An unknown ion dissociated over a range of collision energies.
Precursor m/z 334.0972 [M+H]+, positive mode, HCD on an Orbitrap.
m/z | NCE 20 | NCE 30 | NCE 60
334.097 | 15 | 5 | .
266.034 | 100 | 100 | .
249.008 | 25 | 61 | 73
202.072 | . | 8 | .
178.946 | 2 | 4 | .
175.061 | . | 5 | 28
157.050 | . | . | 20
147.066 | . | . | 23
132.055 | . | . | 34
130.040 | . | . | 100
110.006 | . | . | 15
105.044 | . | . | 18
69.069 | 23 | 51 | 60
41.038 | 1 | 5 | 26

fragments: 266.034 C9H8N5O3S+, 249.008 C9H5N4O3S+, 157.050 C8H5N4+, 110.006 C5H4NS+, 69.069 C5H9+, 41.038 C3H5+
formula: C14H15N5O3S
smiles: CC1(NC(=O)c2ccc3c(c2)S(=O)(=O)Nc2ncnn2-3)CCC1
